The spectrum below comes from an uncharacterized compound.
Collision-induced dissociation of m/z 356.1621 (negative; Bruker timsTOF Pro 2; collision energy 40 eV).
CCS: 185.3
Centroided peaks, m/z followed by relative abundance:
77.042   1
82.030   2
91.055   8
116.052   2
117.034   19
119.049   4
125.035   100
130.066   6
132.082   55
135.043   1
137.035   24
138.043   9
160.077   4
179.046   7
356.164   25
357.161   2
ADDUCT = [M-H]-
FORMULA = C19H23N3O4
SMILES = Cc1[nH]c(=O)[nH]c(=O)c1CCC(=O)N1CC(C)OCC1c1ccccc1
